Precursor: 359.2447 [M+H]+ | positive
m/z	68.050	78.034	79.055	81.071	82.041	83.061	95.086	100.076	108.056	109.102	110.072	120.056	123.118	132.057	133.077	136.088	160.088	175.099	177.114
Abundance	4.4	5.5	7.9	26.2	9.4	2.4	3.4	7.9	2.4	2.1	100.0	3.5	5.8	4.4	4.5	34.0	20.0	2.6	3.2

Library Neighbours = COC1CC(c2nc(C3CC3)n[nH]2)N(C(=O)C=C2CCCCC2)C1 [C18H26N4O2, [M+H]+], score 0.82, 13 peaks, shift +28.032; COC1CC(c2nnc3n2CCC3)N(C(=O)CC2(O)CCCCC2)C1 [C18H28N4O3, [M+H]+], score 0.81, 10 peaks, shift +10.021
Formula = C20H30N4O2
Fragments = 136.088 C7H10N3+; 110.072 C5H8N3+; 81.071 C6H9+
Smiles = COC1CC(c2nc(C3CC3)n[nH]2)N(C(=O)C=C2CCC(C)(C)CC2)C1
Instrument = Bruker timsTOF Pro 2
Collision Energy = 60 eV
Ccs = 192.3
